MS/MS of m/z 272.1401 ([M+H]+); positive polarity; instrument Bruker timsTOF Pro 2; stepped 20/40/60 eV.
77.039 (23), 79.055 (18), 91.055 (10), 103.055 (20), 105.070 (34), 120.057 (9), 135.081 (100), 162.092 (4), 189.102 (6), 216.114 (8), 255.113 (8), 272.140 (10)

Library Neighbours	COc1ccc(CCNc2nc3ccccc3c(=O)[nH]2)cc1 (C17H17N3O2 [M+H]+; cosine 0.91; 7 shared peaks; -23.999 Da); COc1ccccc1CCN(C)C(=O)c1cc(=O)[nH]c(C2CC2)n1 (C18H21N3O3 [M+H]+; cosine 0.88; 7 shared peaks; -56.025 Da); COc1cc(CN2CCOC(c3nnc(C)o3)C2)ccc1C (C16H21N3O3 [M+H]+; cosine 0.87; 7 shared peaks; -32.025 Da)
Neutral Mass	271.1321
Formula	C15H17N3O2
Smiles	CCc1nc(C#N)c(NCCc2ccc(OC)cc2)o1
Name	2-ethyl-5-{[2-(4-methoxyphenyl)ethyl]amino}-1,3-oxazole-4-carbonitrile
